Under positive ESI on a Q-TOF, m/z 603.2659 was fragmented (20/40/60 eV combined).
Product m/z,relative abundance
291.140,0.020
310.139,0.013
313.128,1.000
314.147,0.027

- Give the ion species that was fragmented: [2M+Na]+
- Monoisotopic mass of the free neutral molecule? 290.1379
- Top-ranked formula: C14H18N4O3
